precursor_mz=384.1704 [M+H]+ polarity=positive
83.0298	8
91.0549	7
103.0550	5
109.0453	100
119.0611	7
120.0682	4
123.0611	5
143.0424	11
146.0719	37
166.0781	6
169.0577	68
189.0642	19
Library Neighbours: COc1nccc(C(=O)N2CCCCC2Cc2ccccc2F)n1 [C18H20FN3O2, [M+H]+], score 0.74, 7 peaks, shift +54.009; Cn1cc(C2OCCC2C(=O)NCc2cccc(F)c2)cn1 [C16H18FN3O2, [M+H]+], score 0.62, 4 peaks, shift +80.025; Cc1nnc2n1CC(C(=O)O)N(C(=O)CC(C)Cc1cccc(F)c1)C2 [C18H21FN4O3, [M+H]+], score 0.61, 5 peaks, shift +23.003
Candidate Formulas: C14H19F2N9O2 (+0.4 ppm), C15H27ClFN3O5 (+2.1 ppm), C19H21F4N3O (+2.7 ppm), C13H23F2N5O6 (+3.9 ppm); 83 CHNOPSFCl formulas within 10 ppm
Formula: C19H21F4N3O
Groups: amide; benzene ring; pyrazole; trifluoromethyl; aryl fluoride
Smiles: CC(C)(CNC(=O)C1CCc2[nH]nc(C(F)(F)F)c2C1)c1cccc(F)c1
Instrument: Bruker timsTOF Pro 2
Collision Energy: 60 eV
Ccs: 180.6
